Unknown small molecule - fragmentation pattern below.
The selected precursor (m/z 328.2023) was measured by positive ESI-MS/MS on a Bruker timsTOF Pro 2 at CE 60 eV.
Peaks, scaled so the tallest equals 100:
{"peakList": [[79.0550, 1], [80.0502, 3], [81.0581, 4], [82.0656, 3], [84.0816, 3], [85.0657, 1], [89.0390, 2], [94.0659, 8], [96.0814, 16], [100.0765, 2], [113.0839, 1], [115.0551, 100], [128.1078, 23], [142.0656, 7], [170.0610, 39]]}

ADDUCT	[M+H]+
FORMULA	C19H25N3O2
RDBE	9
GROUPS	amide, methoxy, tertiary amine, benzene ring, pyrrolidine
SMILES	COC1CC(CN(C)C(=O)c2ccc(-c3ccccc3)[nH]2)N(C)C1
